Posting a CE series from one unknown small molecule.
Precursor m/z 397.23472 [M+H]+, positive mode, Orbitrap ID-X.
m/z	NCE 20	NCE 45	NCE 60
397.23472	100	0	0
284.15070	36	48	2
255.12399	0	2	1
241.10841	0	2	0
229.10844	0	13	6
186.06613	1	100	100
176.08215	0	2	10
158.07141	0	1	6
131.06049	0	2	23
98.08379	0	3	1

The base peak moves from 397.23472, C21H29N6O2+, at the lowest energy to 186.06613, C10H8N3O+, at the highest.
1. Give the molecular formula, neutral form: C21H28N6O2
2. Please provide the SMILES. CNc1ncnc2cc(C(=O)N3CCN(CC(=O)N4CCCCC4)CC3)ccc12
